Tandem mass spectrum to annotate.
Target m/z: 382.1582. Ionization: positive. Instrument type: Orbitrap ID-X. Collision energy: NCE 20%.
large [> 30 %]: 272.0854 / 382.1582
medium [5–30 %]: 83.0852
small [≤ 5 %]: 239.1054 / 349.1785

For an [M+H]+ ion, the uncharged species has mass 382.1582 - 1.0073 = 381.1509 Da.
48 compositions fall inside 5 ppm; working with C21H23N3O2S (-0.5 ppm; RDBE 12).
Diagnostic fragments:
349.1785 C21H23N3O2+, loss of HS
272.0854 C14H14N3OS+, loss of C7H10O
83.0852 C6H11+, loss of C15H13N3O2S
We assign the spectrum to N-(6-ETHYL-5-OXO-5,6-DIHYDROPYRIDO[2,3-B][1,5]BENZOTHIAZEPIN-9-YL)CYCLOHEXANECARBOXAMIDE, formula C21H23N3O2S, SMILES CCN1C(=O)c2cccnc2Sc2cc(NC(=O)C3CCCCC3)ccc21.
